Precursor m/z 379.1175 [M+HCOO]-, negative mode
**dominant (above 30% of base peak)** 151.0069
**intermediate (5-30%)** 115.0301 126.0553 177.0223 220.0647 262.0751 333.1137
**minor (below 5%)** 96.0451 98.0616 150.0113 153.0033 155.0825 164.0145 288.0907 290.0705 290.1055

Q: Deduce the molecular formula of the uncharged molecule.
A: C16H19ClN4O2
Q: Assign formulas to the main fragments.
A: 333.1137 C16H18ClN4O2-; 290.0705 C14H13ClN3O2-; 262.0751 C13H13ClN3O-; 220.0647 C11H11ClN3-; 177.0223 C9H6ClN2-; 151.0069 C7H4ClN2-; 126.0553 C6H8NO2-; 115.0301 C7H3N2-
Q: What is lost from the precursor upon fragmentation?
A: CH2O2 (formic acid from the adduct) to 333.1137
Q: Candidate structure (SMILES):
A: N#Cc1ccc(N2CCN(C3(C(N)=O)CCOC3)CC2)cc1Cl
Q: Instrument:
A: Bruker timsTOF Pro 2
Q: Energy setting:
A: 40 eV
Q: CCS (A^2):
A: 190.7
